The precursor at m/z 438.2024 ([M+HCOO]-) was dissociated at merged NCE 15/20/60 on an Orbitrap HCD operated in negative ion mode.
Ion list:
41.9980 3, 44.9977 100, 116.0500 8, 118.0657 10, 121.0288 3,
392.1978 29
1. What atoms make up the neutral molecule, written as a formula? C23H27N3O3
2. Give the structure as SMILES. CC(C(=O)NCc1ccc(C(=O)N2CCOCC2)cc1)N1CCc2ccccc21
